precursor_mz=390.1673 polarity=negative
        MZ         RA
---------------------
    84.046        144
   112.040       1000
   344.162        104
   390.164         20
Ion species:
[M+HCOO]-
Uncharged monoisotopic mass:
345.1689
Which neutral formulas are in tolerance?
C18H23N3O4 (+0.7 ppm), C13H24ClN7O2 (+3.2 ppm), C13H23F4N3O3 (+4.5 ppm), C12H28ClN3O6 (+7.1 ppm), C11H28N3O7P (+7.6 ppm); 48 CHNOPSFCl formulas within 10 ppm
Neutral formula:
C18H23N3O4
Q: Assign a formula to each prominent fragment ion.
344.162 C18H22N3O4-, 112.040 C5H6NO2-, 84.046 C4H6NO-
Which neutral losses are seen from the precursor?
CH2O2 (formic acid from the adduct) to 344.162
Report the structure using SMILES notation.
CNC(=O)C1CC(=O)N(C2CN(C(=O)COc3ccc(C)cc3)C2)C1
Instrument:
Bruker timsTOF Pro 2
Collision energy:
20/40/60 eV combined
Collision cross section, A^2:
195.5
